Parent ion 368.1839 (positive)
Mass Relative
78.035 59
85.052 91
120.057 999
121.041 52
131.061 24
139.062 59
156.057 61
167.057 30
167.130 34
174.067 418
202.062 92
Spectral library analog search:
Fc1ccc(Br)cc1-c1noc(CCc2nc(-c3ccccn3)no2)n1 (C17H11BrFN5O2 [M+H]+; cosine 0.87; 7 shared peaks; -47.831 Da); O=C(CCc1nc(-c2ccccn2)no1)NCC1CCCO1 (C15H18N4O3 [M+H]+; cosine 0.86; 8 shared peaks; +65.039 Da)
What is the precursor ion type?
[M+H]+
Monoisotopic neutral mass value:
367.1757
Formulas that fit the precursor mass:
C17H34ClNOS2 (-1.1 ppm), C18H21N7O2 (+2.6 ppm), C12H23F2N7O4 (-3.6 ppm), C14H27ClFN5O3 (-5.5 ppm), C12H26FN7O3S (-9.7 ppm); 55 CHNOPSFCl formulas within 10 ppm
Composition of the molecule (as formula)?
C18H21N7O2
Write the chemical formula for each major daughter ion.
202.062 C10H8N3O2+; 174.067 C9H8N3O+; 156.057 C9H6N3+; 120.057 C6H6N3+; 85.052 C2H5N4+
Structure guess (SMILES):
O=C(CCc1nc(-c2ccccn2)no1)Nc1ncn(C2CCCCC2)n1
Instrument:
Bruker timsTOF Pro 2
CE:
40 eV
CCS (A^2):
189.3
